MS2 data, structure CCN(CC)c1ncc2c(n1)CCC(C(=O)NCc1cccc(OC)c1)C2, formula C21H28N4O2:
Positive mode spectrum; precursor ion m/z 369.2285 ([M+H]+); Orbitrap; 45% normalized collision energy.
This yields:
Tall, above 30% of base peak: 121.0646 / 176.1182 / 204.1493 / 369.2278
Medium, 5-30%: 204.1132 / 232.1443 / 247.1550 / 341.1966
